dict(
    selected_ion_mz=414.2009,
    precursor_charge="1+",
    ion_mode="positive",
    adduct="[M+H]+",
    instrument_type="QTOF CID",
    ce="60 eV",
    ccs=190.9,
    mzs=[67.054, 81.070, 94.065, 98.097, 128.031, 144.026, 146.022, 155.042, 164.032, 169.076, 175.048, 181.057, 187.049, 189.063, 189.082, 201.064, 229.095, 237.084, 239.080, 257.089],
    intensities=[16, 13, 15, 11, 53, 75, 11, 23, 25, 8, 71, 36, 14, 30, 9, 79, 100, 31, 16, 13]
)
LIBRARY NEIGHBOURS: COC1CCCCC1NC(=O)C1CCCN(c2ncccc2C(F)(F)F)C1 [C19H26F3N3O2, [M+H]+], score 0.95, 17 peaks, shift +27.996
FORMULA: C20H26F3N3O3
FRAGMENTS: 229.095 C11H12F3N2+; 201.064 C9H8F3N2+; 181.057 C9H7F2N2+; 175.048 C7H6F3N2+; 128.031 C6H4F2N+
SMILES: COC(=O)C1(NC(=O)C2CCCN(c3ncccc3C(F)(F)F)C2)CCCCC1
